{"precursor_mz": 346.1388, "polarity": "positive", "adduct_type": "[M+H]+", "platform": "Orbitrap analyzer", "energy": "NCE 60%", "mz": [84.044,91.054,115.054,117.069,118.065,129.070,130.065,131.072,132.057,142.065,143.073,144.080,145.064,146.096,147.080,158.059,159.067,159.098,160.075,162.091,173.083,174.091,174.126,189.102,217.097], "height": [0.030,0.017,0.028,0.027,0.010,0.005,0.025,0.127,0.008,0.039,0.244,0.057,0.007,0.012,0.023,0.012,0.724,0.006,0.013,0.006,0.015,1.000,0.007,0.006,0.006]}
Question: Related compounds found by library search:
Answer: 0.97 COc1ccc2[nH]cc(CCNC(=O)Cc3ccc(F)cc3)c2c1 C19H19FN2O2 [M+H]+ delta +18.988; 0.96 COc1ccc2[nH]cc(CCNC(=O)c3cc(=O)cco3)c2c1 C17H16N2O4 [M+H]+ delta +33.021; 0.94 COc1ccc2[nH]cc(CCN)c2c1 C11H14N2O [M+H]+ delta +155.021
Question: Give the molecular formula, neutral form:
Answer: C17H19N3O5
Question: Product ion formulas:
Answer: 174.091 C11H12NO+; 159.067 C10H9NO+; 144.080 C10H10N+; 143.073 C10H9N+; 142.065 C10H8N+; 131.072 C9H9N+
Question: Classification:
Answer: Organoheterocyclic compounds > Azolidines
Question: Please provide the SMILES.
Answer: COc1ccc2[nH]cc(CCN3C(=O)NC(CCC(=O)O)C3=O)c2c1
Question: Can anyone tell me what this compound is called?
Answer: (S)-3-(1-(2-(5-methoxy-1H-indol-3-yl)ethyl)-2,5-dioxoimidazolidin-4-yl)propanoic acid
